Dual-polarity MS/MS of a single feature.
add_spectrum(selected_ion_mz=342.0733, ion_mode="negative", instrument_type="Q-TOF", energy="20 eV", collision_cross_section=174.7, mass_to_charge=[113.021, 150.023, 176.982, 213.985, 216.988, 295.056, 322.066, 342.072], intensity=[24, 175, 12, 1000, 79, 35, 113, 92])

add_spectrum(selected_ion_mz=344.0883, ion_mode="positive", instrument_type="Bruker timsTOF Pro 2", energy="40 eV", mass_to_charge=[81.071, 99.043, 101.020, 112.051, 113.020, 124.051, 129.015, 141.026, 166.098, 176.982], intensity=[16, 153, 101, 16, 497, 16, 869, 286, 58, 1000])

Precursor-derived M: 343.0806 from 342.0733 as [M-H]-, 343.0810 from 344.0883 as [M+H]+.
Formula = C14H15F2N3O3S
Fragments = from the [M+H]+ precursor, 176.982 C6H3F2O2S+; 113.020 C6H3F2+
Smiles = O=S(=O)(Nc1nnc(CC2CCCC2)o1)c1c(F)cccc1F
Name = N-[5-(cyclopentylmethyl)-1,3,4-oxadiazol-2-yl]-2,6-difluorobenzene-1-sulfonamide
